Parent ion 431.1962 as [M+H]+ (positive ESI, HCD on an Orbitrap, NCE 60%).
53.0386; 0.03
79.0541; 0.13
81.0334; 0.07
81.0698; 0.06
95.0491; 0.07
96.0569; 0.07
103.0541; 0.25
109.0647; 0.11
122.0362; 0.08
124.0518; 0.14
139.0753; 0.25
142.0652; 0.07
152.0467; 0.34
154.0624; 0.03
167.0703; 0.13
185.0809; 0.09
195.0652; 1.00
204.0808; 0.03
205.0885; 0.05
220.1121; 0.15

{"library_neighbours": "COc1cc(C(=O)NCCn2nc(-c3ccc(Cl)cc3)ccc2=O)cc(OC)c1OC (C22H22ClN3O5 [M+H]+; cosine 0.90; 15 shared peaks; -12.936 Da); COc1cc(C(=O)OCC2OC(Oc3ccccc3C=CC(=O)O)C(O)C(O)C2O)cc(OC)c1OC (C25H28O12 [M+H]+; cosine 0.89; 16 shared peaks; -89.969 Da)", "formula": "C26H26N2O4", "class": "Organoheterocyclic compounds > Indoles and derivatives", "smiles": "COc1cc(C(=O)NCC(c2ccccc2)c2c[nH]c3ccccc23)cc(OC)c1OC"}
